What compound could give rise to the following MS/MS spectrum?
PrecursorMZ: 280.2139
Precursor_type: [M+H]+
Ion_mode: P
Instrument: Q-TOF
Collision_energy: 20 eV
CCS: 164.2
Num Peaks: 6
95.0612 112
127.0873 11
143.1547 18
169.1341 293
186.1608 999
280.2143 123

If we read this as [M+H]+, the neutral should be 280.2139 - 1.0073 = 279.2066 Da.
Formula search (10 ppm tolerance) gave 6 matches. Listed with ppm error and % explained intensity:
C11H26FN5O2 -1.5 ppm, 79%
C14H25N5O +2.6 ppm, 100%
C12H30N3O2P -3.4 ppm, 79%
Note: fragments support C14H25N5O best. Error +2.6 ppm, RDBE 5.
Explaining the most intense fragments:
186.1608 C9H20N3O+, loss of C5H6N2
169.1341 C9H17N2O+, loss of C5H9N3
95.0612 C5H7N2+, loss of C9H19N3O
Fragment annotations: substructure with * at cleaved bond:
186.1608 *NC(=O)N1CCC(CN(C)CC)C1
169.1341 *C(=O)N1CCC(CN(C)CC)C1
95.0612 *C(C)c1cn[nH]c1
Taken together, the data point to CCN(C)CC1CCN(C(=O)NC(C)c2cn[nH]c2)C1 (C14H25N5O).
